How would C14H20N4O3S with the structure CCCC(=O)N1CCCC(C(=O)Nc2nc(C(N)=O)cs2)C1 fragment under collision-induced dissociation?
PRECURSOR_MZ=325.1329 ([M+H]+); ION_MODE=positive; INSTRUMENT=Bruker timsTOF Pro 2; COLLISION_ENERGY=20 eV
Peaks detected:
strong (>30%): 325.1334 255.0918 182.1185 308.1073
medium (5-30%): 112.0766 154.1237 144.0235 84.0818
weak (<5%): 238.0657 264.1172
